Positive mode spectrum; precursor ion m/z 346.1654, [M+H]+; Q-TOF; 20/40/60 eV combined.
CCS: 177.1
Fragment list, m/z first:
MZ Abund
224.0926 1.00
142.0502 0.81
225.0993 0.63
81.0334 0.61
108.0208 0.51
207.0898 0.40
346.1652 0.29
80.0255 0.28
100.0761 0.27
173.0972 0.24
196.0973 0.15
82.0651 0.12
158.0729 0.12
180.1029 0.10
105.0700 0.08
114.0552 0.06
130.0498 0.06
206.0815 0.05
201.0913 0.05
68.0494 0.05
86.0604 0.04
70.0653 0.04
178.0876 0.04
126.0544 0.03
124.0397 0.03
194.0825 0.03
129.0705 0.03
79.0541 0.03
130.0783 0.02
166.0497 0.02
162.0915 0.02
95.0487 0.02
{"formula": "C19H23NO5", "name": "1-{5-[(2,4-dimethylphenoxy)methyl]furan-2-carbonyl}-5-(hydroxymethyl)pyrrolidin-3-ol", "smiles": "Cc1ccc(OCc2ccc(C(=O)N3CC(O)CC3CO)o2)c(C)c1"}
